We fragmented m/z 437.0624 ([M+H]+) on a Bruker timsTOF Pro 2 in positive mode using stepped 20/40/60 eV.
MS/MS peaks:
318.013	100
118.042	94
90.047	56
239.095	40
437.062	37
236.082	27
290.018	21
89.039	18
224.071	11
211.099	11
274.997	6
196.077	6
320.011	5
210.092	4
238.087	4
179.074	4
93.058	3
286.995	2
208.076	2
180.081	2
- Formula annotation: C21H17BrN4O2
- Connectivity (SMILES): COc1ccc(Br)cc1NC(=O)c1ccc(Cn2nnc3ccccc32)cc1
